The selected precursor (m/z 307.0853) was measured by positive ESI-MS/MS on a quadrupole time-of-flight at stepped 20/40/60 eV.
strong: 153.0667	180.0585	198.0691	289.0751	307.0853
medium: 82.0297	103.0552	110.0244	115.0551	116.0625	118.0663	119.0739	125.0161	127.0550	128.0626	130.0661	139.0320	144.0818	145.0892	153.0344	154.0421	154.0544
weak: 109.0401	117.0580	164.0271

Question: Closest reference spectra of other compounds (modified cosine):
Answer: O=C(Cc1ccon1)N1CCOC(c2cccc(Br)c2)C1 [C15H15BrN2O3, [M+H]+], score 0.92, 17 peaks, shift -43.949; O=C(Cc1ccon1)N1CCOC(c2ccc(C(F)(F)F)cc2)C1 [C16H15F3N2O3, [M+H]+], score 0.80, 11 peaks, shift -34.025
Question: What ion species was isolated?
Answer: [M+H]+
Question: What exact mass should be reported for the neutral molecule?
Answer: 306.0771
Question: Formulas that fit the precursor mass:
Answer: C15H15ClN2O3 (+3.0 ppm), C12H19Cl2F3O (+5.0 ppm), C10H21ClFO5P (-6.2 ppm), C8H20ClFN4OS2 (+9.5 ppm); 66 CHNOPSFCl formulas within 10 ppm
Question: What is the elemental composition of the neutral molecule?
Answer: C15H15ClN2O3
Question: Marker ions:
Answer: 125.0161 = chlorobenzyl
Question: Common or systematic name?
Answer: 1-[2-(3-chlorophenyl)morpholin-4-yl]-2-(1,2-oxazol-3-yl)ethan-1-one
Question: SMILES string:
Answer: c1c(Cl)cccc1C1CN(C(=O)Cc2ccon2)CCO1
